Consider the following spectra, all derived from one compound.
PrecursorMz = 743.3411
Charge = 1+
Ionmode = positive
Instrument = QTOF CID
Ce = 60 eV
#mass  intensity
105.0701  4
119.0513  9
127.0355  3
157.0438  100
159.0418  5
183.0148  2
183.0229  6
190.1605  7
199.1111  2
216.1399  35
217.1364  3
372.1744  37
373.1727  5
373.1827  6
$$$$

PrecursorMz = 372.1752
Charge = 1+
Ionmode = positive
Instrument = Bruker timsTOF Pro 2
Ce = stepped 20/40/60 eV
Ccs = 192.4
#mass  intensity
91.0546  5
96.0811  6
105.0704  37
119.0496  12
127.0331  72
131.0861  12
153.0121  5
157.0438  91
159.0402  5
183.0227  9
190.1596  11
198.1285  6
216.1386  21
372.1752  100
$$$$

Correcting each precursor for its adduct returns 371.1669 from 743.3411 as [2M+H]+; 371.1679 from 372.1752 as [M+H]+.
{"formula": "C20H25N3O2S", "fragments": "from the [M+H]+ precursor, 216.1386 C14H18NO+, 157.0438 C6H9N2OS+, 131.0861 C10H11+, 127.0331 C5H7N2S+, 105.0704 C8H9+", "smiles": "O=C(Nc1nc2c(s1)COCC2)N1CCCCCC1c1cccc(C)c1"}
